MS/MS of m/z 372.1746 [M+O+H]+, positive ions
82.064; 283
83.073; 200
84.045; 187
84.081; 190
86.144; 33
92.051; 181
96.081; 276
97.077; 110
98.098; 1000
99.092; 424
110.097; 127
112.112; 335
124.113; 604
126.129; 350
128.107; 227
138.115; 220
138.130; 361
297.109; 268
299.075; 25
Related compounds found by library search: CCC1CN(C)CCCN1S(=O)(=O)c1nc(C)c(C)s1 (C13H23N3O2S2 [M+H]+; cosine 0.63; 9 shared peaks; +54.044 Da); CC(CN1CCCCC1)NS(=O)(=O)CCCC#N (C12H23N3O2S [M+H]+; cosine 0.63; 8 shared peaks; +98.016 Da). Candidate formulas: C17H26FN3O2S (-1.6 ppm), C13H22FN9S (+6.0 ppm), C17H29N3OS2 (-7.9 ppm), C12H26FN5O4S (+9.7 ppm); 47 CHNOPSFCl formulas within 10 ppm. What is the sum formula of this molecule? C17H26FN3O2S. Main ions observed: 124.113 C8H14N+; 99.092 C5H11N2+; 98.098 C6H12N+. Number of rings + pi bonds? 6. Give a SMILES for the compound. CN1CCCCC1CN1CCN(S(=O)(=O)c2ccccc2F)CC1. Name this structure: 1-(2-fluorobenzenesulfonyl)-4-[(1-methylpiperidin-2-yl)methyl]piperazine. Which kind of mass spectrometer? Bruker timsTOF Pro 2. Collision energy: 60 eV. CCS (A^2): 187.0.
